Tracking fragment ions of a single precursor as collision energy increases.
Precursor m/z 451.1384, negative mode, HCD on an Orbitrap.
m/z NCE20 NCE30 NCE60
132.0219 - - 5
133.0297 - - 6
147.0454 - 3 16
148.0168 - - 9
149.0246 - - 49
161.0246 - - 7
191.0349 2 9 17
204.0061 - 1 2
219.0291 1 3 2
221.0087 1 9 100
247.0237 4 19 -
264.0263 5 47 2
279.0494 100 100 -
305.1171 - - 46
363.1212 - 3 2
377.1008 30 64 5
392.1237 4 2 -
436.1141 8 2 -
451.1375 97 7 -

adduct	[M-H]-
fragments	377.1008 C22H17O6-; 305.1171 C20H17O3-; 279.0494 C13H11O7-; 264.0263 C12H8O7-; 247.0237 C12H7O6-; 191.0349 C10H7O4-; 149.0246 C8H5O3-; 147.0454 C9H7O2-
formula	C25H24O8
class	Organoheterocyclic compounds > Benzopyrans > 1-benzopyrans
smiles	COC(=O)C1(Cc2ccc3c(c2)C=CC(C)(C)O3)OC(=O)C(OC)=C1c1ccc(O)c(O)c1
